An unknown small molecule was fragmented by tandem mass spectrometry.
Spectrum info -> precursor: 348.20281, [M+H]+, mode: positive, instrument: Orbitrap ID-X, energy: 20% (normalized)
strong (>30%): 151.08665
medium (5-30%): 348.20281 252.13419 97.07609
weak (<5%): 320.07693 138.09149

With [M+H]+ as the ion type, we get M = 348.20281 - 1.0073 = 347.1955.
Tolerance 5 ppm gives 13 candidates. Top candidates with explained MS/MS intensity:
C17H25N5O3 -0.6 ppm, 98%
C12H26ClN9O +1.9 ppm, 98%
C11H26N9O2P +2.4 ppm, 98%
Tie-break: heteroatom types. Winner C17H25N5O3 (-0.6 ppm, RDBE 8); runner-up C12H26ClN9O needs more element kinds.
Fragment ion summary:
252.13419 C12H18N3O3+, loss of C5H8N2
151.08665 C8H11N2O+, loss of C9H15N3O2
97.07609 C5H9N2+, loss of C12H17N3O3
Suggested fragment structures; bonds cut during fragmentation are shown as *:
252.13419 *CCC(=O)N1CCCC(OCc2nc(C)no2)C1
151.08665 *C(=O)CCn1nc(C)cc1C
97.07609 *n1nc(C)cc1C
Final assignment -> 3-(3,5-DIMETHYL-1H-PYRAZOL-1-YL)-1-{3-[(3-METHYL-1,2,4-OXADIAZOL-5-YL)METHOXY]PIPERIDIN-1-YL}PROPAN-1-ONE, C17H25N5O3, O(Cc1nc(C)no1)C1CCCN(C(=O)CCn2nc(C)cc2C)C1
